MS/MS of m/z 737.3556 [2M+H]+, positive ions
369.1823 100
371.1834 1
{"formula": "C21H24N2O4", "precursor_ion": "C42H49N4O8+", "instrument": "Bruker timsTOF Pro 2", "collision_energy": "20 eV", "ccs": "264.3"}
